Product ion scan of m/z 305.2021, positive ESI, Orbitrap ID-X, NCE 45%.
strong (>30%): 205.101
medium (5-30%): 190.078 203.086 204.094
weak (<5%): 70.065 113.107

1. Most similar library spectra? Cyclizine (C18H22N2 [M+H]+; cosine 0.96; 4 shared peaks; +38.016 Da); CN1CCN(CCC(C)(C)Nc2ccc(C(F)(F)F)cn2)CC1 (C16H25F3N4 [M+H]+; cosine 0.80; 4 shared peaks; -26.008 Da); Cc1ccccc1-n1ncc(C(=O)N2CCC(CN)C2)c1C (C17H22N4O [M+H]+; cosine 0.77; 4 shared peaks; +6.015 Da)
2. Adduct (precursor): [M+H]+
3. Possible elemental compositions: C8H23F3N8O (+0.4 ppm), C21H24N2 (+2.9 ppm), C20H29Cl (-3.1 ppm), C13H25F5N2 (+3.4 ppm), C15H26F2N2O2 (-4.6 ppm); 7 CHNOPSFCl formulas within 5 ppm
4. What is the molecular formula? C21H24N2
5. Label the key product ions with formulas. 205.101 C16H13+; 204.094 C16H12+; 203.086 C16H11+; 190.078 C15H10+; 113.107 C6H13N2+
6. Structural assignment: CN1CCN(CC2c3ccccc3C=Cc3ccccc32)CC1
